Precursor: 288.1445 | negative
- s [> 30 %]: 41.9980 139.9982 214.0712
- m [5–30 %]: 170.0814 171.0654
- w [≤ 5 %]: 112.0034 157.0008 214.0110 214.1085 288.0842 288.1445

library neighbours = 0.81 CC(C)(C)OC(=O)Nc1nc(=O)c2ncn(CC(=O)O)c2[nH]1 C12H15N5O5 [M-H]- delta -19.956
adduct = [M-H]-
candidate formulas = C12H18F3N5 (+1.2 ppm), C14H24FNO2S (+2.1 ppm), C13H23NO6 (-2.6 ppm), C9H19F4N5O (-2.8 ppm), C9H20ClN9 (-4.3 ppm)
formula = C13H23NO6
diagnostic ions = 41.9980 = cyanate
class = Carboxylic acids and derivatives
smiles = CC(C)(C)OC(=O)NC(CC(=O)O)C(=O)OC(C)(C)C
name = Boc-d-asp-otbu
instrument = Orbitrap ID-X
collision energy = NCE 15%
